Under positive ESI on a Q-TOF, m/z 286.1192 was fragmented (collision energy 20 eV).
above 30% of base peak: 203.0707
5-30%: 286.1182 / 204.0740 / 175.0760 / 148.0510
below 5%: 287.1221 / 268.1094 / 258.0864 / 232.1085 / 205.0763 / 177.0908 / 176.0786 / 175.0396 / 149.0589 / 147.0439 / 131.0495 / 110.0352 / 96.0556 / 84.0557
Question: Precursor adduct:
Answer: [M+H]+
Question: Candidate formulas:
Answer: C15H15N3O3 (+2.0 ppm), C13H17F2N3S (+2.8 ppm), C9H16N7O2P (+5.7 ppm), C10H24ClN3S2 (+6.7 ppm), C12H19N3O3S (-9.8 ppm); 29 CHNOPSFCl formulas within 10 ppm
Question: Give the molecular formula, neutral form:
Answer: C15H15N3O3
Question: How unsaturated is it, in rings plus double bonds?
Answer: 10
Question: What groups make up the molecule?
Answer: amide, benzene ring, pyrazole
Question: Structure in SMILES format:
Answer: CCOc1ccc2c(c1)C=C(C(=O)Nc1cn[nH]c1)CO2
